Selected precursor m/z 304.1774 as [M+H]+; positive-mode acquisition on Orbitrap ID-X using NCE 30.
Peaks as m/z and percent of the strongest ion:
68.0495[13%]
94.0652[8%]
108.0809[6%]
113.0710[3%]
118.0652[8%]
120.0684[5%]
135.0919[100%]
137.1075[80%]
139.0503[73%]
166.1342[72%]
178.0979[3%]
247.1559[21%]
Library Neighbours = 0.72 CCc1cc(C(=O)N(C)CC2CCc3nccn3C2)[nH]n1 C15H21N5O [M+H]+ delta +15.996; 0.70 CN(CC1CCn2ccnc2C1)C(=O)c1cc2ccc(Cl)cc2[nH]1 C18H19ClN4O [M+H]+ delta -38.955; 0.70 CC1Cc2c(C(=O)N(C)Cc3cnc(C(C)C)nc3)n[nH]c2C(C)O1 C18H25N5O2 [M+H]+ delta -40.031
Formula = C15H21N5O2
Fragments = 139.0503 C6H7N2O2+; 137.1075 C8H13N2+; 135.0919 C8H11N2+
Smiles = C(C)(C)c1ncc(CN(C)C(=O)Nc2nc(C)c(C)o2)cn1
Name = 3-(4,5-dimethyl-1,3-oxazol-2-yl)-1-methyl-1-{[2-(propan-2-yl)pyrimidin-5-yl]methyl}urea
